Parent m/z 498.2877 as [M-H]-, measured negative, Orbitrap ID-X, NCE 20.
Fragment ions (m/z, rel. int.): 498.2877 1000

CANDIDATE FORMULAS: C25H40F3N5S (-1.4 ppm), C24H43Cl2N7 (-1.4 ppm), C26H45NO6S (-3.6 ppm), C21H44Cl2FN7O (-3.7 ppm); 51 CHNOPSFCl formulas within 5 ppm
FORMULA: C26H45NO6S
PRECURSOR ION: C26H44NO6S-
